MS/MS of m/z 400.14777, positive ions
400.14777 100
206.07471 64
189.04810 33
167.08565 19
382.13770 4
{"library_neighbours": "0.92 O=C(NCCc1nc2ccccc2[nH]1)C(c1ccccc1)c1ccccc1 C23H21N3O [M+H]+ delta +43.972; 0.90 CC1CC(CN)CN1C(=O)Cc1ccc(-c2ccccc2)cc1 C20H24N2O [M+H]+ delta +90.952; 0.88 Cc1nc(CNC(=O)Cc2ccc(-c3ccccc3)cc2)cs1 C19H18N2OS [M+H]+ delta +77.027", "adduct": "[M+H]+", "candidate_formulas": "C24H21N3OS (-0.1 ppm), C13H26FN5O4S2 (-1.3 ppm), C22H23FNO3P (+1.3 ppm), C26H22ClNO (+3.8 ppm), C22H26NO2PS (-4.2 ppm); 70 CHNOPSFCl formulas within 5 ppm", "formula": "C24H21N3OS", "fragments": "206.07471 C10H12N3S+; 189.04810 C10H9N2S+; 167.08565 C13H11+", "class": "Benzene and substituted derivatives / Diphenylmethanes", "smiles": "O=C(NCCc1csc(-c2ccccn2)n1)C(c1ccccc1)c1ccccc1", "instrument": "Orbitrap ID-X", "collision_energy": "NCE 20"}
